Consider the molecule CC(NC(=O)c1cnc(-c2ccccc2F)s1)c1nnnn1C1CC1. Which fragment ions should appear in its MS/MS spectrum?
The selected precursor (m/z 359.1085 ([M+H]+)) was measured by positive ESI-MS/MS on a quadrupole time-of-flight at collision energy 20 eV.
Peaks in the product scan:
  m/z (Th) norm. int. Annotation
   180.029         97   C9H7FNS+
   205.023         33 C10H6FN2S+
   206.008        392 C10H5FNOS+
   223.035        110 C10H8FN2OS+
   249.050        999 C12H10FN2OS+
   251.047         66
   276.061        456
   278.058         33
   288.060         63
   359.110        691 C16H16FN6OS+
